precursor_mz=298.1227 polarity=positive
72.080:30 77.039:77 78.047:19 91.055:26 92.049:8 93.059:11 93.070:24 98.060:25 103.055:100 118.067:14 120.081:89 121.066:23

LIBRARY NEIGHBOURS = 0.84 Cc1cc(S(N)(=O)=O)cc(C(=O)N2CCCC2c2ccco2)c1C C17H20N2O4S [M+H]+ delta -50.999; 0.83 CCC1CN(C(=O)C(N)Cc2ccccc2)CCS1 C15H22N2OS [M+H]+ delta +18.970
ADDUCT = [M+H]+
FORMULA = C13H19N3O3S
FRAGMENTS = 120.081 C8H10N+; 103.055 C8H7+; 91.055 C7H7+; 77.039 C6H5+; 72.080 C4H10N+
NAME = N-[1-(4-sulfamoylphenyl)ethyl]pyrrolidine-1-carboxamide
SMILES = CC(NC(=O)N1CCCC1)c1ccc(S(N)(=O)=O)cc1
INSTRUMENT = Bruker timsTOF Pro 2
COLLISION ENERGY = 60 eV
CCS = 174.4
